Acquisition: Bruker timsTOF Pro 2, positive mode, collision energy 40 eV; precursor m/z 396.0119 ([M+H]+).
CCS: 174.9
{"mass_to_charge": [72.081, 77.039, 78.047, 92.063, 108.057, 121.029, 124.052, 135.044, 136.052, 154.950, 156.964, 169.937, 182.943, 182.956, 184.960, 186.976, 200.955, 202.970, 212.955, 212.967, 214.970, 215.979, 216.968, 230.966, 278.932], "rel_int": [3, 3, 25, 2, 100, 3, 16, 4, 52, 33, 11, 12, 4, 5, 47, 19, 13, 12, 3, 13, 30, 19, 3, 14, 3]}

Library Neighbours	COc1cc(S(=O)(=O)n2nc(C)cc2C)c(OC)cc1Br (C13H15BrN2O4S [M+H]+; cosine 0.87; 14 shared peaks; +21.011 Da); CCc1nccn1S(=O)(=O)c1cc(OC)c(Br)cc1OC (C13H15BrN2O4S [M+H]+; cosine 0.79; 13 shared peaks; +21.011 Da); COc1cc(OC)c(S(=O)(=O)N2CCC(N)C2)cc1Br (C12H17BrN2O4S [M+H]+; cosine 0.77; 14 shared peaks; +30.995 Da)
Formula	C13H18BrNO6S
Smiles	COc1cc(S(=O)(=O)N(CC(=O)O)C(C)C)c(OC)cc1Br
